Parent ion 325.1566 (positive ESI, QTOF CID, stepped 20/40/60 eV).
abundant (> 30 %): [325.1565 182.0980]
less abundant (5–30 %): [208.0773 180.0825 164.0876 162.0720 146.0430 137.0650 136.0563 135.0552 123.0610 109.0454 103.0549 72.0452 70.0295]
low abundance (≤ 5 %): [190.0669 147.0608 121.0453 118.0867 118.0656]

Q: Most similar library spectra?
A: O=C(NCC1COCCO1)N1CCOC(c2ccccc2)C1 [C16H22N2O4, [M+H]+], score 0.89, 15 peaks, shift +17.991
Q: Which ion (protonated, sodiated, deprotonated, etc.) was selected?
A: [M+H]+
Q: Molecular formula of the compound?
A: C16H21FN2O4
Q: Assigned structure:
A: COC1COCC1NC(=O)N1CCOC(c2ccc(F)cc2)C1
Q: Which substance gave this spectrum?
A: rac-2-(4-fluorophenyl)-N-[(3R,4R)-4-methoxyoxolan-3-yl]morpholine-4-carboxamide
